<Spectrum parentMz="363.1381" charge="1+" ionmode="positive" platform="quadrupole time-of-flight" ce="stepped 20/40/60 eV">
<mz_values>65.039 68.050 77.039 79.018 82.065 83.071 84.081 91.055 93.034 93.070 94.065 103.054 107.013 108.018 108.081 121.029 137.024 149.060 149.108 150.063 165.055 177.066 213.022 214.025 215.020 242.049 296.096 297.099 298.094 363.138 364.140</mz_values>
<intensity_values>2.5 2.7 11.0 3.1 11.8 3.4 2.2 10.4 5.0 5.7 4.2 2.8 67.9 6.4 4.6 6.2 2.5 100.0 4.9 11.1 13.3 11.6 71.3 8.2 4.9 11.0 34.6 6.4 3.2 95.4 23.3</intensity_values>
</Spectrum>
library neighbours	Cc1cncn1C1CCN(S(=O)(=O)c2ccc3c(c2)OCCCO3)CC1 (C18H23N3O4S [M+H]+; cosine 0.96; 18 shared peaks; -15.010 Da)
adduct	[M+H]+
candidate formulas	C18H22N2O4S (+2.2 ppm), C17H25Cl2FN2O (-5.4 ppm), C18H19FN2O5 (+8.3 ppm); 103 CHNOPSFCl formulas within 10 ppm
formula	C18H22N2O4S
fragments	296.096 C14H18NO4S+; 242.049 C10H12NO4S+; 213.022 C9H9O4S+; 149.060 C9H9O2+; 107.013 C6H3O2+; 91.055 C7H7+; 82.065 C5H8N+; 77.039 C6H5+
groups	sulfonamide; benzene ring; piperidine
smiles	O=S(=O)(c1ccc2c(c1)OCCCO2)N1CCC(n2cccc2)CC1
